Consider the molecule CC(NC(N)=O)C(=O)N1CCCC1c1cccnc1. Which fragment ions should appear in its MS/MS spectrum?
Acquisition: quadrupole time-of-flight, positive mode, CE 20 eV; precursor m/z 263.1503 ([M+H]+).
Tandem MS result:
- Large (30-100%): 246.124 / 220.145 / 149.108
- Medium (5-30%): 263.150 / 132.081
- Small (0-5%): 115.051 / 87.056
Ion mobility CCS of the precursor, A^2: 157.1
